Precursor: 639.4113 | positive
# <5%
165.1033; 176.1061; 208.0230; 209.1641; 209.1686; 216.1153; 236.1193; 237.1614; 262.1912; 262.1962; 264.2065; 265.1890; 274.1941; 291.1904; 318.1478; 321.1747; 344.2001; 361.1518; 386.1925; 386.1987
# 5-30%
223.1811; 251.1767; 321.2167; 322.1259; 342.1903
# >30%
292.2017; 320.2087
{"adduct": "[2M+H]+", "formula": "C16H25N5O2", "fragments": "320.2087 C16H26N5O2+; 251.1767 C14H23N2O2+; 223.1811 C13H23N2O+", "smiles": "CC1CCCN(C(=O)C2CCN(C(=O)Cn3ccnn3)CC2)C1", "name": "1-[4-(3-methylpiperidine-1-carbonyl)piperidin-1-yl]-2-(1H-1,2,3-triazol-1-yl)ethan-1-one", "instrument": "Bruker timsTOF Pro 2", "collision_energy": "20/40/60 eV combined", "ccs": "248.1"}
